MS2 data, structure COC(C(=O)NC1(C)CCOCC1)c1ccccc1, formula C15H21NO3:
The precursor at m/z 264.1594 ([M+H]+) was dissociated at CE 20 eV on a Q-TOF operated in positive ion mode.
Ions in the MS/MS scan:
>30%	134.0606	204.1389	106.0655
5-30%	97.0649	166.0868	99.0807	121.0649
<5%	264.1591
